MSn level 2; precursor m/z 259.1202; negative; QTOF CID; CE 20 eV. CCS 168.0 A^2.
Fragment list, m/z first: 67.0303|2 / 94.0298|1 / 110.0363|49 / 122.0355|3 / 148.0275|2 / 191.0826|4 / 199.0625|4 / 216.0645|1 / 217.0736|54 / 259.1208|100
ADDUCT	[M-H]-
FORMULA	C13H16N4O2
SMILES	CC(C)Oc1ncccc1CNC(=O)c1cc[nH]n1
